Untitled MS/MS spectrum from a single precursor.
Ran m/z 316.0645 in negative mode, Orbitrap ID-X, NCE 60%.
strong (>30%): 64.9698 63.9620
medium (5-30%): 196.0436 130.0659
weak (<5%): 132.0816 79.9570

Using [M-H]-, the arithmetic 316.0645 + 1.0073 gives 317.0718 Da for M.
Taking C16H15NO4S from the 30 candidates at 5 ppm (-1.3 ppm error, RDBE 10).
Explained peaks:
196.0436 C9H10NO2S-, loss of C7H4O2
130.0659 C9H8N-, loss of C7H6O4S
64.9698 HO2S-, loss of C16H13NO2
63.9620 O2S-, loss of C16H14NO2
Note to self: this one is O=C(O)c1cccc(S(=O)(=O)N2CCc3ccccc3C2)c1, C16H15NO4S.
